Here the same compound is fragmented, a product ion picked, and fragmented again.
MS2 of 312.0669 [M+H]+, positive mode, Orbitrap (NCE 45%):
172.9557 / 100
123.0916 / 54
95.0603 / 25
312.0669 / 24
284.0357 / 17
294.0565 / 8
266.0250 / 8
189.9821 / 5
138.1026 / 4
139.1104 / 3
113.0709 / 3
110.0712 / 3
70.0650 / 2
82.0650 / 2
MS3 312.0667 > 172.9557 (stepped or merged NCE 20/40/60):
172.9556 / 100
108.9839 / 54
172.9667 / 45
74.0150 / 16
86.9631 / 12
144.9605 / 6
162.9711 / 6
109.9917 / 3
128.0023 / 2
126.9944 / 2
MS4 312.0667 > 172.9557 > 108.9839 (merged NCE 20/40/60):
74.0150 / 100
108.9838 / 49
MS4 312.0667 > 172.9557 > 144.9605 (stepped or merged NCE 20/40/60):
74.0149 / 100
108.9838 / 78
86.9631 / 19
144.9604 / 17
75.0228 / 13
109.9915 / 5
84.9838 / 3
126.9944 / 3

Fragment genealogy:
C14H16Cl2N3O+ -(C7H13N3)-> C7H3Cl2O+ -(CHClO)-> C6H2Cl+
C14H16Cl2N3O+ -(C7H13N3)-> C7H3Cl2O+ -(CO)-> C6H3Cl2+
FORMULA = C14H15Cl2N3O
SMILES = CCn1nc(C)c(NC(=O)c2c(Cl)cccc2Cl)c1C
